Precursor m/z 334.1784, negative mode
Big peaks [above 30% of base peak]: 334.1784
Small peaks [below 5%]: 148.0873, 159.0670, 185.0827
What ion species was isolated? [M-H]-
So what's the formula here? C18H21N7
Which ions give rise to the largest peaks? 159.0670 C8H7N4-
In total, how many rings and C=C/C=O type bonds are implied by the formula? 12
Enter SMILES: c1nc(C2CCC2)cc(N2CCN(c3ncnc4cc[nH]c34)CC2)n1
Instrument: Orbitrap ID-X
Collision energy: NCE 20
